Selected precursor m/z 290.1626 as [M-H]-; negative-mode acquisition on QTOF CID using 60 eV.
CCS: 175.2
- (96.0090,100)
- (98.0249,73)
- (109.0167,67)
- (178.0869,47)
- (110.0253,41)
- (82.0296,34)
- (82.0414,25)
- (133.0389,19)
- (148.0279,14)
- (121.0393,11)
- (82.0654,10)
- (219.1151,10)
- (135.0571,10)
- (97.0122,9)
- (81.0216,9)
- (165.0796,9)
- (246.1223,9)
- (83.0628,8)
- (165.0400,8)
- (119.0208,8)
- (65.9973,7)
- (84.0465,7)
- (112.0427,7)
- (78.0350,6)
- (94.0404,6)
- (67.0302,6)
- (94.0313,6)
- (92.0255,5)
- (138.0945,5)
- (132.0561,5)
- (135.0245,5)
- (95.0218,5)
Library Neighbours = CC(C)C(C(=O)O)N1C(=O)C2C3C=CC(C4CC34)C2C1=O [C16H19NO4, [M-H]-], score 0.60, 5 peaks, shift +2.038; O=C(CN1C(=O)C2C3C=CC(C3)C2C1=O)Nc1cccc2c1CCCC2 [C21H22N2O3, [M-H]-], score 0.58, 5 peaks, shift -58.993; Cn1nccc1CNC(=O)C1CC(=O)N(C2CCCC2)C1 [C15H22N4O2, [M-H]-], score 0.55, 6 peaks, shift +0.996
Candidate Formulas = C14H21N5O2 (+1.2 ppm), C11H22FN5O3 (-2.7 ppm), C9H22ClN9 (+4.1 ppm), C12H26N3O3P (-4.5 ppm); 9 CHNOPSFCl formulas within 10 ppm
Formula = C14H21N5O2
Fragments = 178.0869 C10H12NO2-; 98.0249 C4H4NO2-; 96.0090 C4H2NO2-
Smiles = Cn1nncc1CNC(=O)C1CC(=O)N(C2CCCC2)C1
